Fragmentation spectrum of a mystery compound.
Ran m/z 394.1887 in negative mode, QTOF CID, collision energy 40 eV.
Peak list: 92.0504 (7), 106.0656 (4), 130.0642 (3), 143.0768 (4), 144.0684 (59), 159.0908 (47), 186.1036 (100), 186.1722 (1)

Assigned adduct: [M+HCOO]-. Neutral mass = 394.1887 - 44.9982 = 349.1905 Da.
Against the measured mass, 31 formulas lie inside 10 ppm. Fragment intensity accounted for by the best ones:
C20H23N5O +0.7 ppm, 98%
C17H24FN5O2 -2.6 ppm, 100%
C20H28FNOS +8.4 ppm, 99%
C17H27N5OS -9.0 ppm, 100%
Both C20H23N5O and C17H24FN5O2 annotate the same product ions, yet the formula is C20H23N5O (+0.7 ppm, RDBE 12).
Reading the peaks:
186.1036 C11H12N3-, loss of C10H12N2O3
159.0908 C10H11N2-, loss of C11H13N3O3
106.0656 C7H8N-, loss of C14H16N4O3
92.0504 C6H6N-, loss of C15H18N4O3
The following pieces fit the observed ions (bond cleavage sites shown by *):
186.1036 *Nc1cnn(-c2cccc(C)c2)c1C
106.0656 *C(*)Cc1cccnc1
92.0504 *Cc1cccnc1
Answer: C20H23N5O, Cc1cccc(-n2ncc(NC(=O)NC(C)Cc3cccnc3)c2C)c1
